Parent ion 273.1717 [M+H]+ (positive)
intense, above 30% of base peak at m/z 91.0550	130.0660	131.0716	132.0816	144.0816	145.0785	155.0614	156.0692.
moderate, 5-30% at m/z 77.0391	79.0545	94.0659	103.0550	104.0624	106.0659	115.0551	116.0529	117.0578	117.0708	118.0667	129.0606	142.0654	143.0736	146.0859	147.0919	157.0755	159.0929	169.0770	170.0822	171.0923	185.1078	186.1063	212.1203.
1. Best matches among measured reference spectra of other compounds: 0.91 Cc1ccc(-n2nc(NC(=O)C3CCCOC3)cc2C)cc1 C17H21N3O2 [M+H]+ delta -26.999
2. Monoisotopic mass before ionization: 272.1637
3. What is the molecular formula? C15H20N4O
4. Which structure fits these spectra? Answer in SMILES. CCC(Nc1cc(C)n(-c2ccc(C)cc2)n1)C(N)=O
5. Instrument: Bruker timsTOF Pro 2
6. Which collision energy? 60 eV
7. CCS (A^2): 166.2
